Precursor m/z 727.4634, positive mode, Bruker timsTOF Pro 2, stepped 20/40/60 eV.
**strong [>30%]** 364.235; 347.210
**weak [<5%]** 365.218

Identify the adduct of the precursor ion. [2M+H]+. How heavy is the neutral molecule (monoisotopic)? 363.2270. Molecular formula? C18H29N5O3. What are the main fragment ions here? 364.235 C18H30N5O3+. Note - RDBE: 7. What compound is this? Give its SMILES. CCCC1CC(C(=O)N2CCC(n3cnc(C(N)=O)c3N)CC2)CCO1. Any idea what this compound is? 5-amino-1-[1-(2-propyloxane-4-carbonyl)piperidin-4-yl]-1H-imidazole-4-carboxamide.
